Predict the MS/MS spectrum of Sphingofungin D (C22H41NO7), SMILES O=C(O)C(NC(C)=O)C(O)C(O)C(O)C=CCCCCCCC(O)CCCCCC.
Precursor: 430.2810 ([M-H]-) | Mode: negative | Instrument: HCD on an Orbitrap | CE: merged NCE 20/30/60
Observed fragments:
strong, 30-100% | 74.024 [C2H4NO2-], 116.035 [C4H6NO3-], 430.279 [C22H40NO7-]
medium, 5-30% | 98.024 [C4H4NO2-], 140.035 [C6H6NO3-]
weak, 0-5% | 58.029 [C2H4NO-], 70.029 [C3H4NO-], 71.013 [C3H3O2-], 72.045 [C3H6NO-], 99.008 [C4H3O3-]
